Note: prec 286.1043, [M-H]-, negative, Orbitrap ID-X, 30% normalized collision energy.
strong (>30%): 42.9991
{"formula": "C18H14BNO2", "smiles": "OB(O)c1ccc(-n2c3ccccc3c3ccccc32)cc1"}
